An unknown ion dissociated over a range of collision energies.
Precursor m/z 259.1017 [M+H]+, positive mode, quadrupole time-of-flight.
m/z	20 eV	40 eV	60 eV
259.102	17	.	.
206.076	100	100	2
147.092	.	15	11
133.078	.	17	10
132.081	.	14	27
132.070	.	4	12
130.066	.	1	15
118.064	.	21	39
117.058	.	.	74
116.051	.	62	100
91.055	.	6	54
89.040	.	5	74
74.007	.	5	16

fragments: 206.076 C10H12N3S+, 91.055 C7H7+, 89.040 C7H5+
formula: C13H14N4S
smiles: Cc1ccccc1-c1nnc(SCCC#N)n1C
